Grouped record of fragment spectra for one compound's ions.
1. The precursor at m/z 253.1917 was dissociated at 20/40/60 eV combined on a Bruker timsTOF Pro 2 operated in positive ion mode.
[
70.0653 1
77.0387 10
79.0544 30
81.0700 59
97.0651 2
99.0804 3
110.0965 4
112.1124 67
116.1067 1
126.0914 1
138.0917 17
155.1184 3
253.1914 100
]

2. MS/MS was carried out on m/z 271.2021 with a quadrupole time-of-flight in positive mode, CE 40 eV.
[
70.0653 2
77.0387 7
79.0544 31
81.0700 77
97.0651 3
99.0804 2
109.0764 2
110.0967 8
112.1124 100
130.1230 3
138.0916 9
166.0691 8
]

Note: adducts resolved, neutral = 270.1950 from 253.1917 as [M+H-H2O]+; 270.1948 from 271.2021 as [M+H]+.
formula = C14H26N2O3
fragments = from the [M+H]+ precursor, 138.0916 C8H12NO+; 112.1124 C7H14N+; 110.0967 C7H12N+; 81.0700 C6H9+; 79.0544 C6H7+
smiles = CN(CC1(O)CCCC1)C(=O)NC1CCCOCC1
